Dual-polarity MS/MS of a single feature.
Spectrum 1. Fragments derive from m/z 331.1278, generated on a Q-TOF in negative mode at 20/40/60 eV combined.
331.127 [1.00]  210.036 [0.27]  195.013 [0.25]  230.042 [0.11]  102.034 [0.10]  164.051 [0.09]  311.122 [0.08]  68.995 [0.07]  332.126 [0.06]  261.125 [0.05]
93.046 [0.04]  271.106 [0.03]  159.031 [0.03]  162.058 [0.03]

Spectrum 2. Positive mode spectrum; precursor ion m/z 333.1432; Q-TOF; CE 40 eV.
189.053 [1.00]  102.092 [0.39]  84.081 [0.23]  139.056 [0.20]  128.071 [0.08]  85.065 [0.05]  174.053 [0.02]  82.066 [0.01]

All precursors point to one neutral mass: 332.1351 from 331.1278 as [M-H]-; 332.1359 from 333.1432 as [M+H]+.
{"formula": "C15H19F3N2O3", "fragments": "from the [M+H]+ precursor, 189.053 C9H8F3O+, 128.071 C6H10NO2+, 102.092 C5H12NO+, 85.065 C5H9O+, 84.081 C5H10N+", "smiles": "COc1ccc(C(NC(=O)N2CCCC2CO)C(F)(F)F)cc1"}
